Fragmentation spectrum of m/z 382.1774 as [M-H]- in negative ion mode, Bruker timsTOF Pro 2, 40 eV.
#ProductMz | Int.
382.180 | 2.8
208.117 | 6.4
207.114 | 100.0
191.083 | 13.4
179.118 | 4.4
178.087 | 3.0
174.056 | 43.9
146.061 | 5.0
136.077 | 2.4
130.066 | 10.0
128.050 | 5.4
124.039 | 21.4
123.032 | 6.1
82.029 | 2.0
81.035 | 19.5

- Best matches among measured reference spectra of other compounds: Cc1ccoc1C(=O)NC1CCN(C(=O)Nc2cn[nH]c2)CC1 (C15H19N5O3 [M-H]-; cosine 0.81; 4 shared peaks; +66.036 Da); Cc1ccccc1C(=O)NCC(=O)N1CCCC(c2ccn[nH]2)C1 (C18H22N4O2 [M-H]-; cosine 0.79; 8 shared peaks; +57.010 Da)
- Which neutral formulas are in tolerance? C21H25N3O4 (+0.4 ppm), C15H27F2N3O6 (-5.5 ppm), C21H25F4NO (-6.7 ppm); 68 CHNOPSFCl formulas within 10 ppm
- What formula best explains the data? C21H25N3O4
- Which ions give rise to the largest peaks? 207.114 C11H15N2O2-, 174.056 C10H8NO2-, 124.039 C6H6NO2-
- Which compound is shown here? 2-methyl-N-(1-{2-[(2-methylphenyl)formamido]acetyl}piperidin-4-yl)furan-3-carboxamide
- Write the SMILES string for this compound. Cc1ccccc1C(=O)NCC(=O)N1CCC(NC(=O)c2ccoc2C)CC1
